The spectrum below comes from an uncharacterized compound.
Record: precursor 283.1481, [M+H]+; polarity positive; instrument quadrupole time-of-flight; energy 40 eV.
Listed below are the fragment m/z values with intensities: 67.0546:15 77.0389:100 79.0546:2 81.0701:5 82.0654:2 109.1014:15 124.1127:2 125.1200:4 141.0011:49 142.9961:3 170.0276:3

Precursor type [M+H]+; M(neutral) = 283.1481 - 1.0073 = 282.1408 Da.
For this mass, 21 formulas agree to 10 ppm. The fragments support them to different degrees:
C22H18 -0.1 ppm, 68%
C12H16F2N6 +1.3 ppm, 74%
C14H22N2O2S +2.2 ppm, 98%
C19H19FO -4.1 ppm, 68%
In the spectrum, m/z 141.0011 is attributed to C6H5O2S+ from C14H22N2O2S, which C12H16F2N6 cannot reproduce.
On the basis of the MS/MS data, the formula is C14H22N2O2S (+2.2 ppm; 5 rings and double bonds).
Subformula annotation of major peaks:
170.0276 C7H8NO2S+, loss of C7H15N
141.0011 C6H5O2S+, loss of C8H18N2
125.1200 C8H15N+, loss of C6H8NO2S
109.1014 C8H13+, loss of C6H10N2O2S
81.0701 C6H9+, loss of C8H14N2O2S
77.0389 C6H5+, loss of C8H18N2O2S; phenyl
67.0546 C5H7+, loss of C9H16N2O2S
Product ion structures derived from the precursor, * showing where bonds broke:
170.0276 *CNS(=O)(=O)c1ccccc1
141.0011 *S(=O)(=O)c1ccccc1
125.1200 *CC1(N)CCCCCC1
109.1014 *CC1(*)CCCCCC1
Correct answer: NC1(CNS(=O)(=O)c2ccccc2)CCCCCC1 with formula C14H22N2O2S
Be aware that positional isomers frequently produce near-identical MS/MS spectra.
